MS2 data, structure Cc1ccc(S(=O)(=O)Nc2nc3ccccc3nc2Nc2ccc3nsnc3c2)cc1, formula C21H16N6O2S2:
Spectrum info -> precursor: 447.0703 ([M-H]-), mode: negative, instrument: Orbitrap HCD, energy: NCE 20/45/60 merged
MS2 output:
peak_list = [(447.069,1000),(291.045,665),(264.034,156),(155.017,141),(63.962,49),(150.013,49),(356.096,36)]
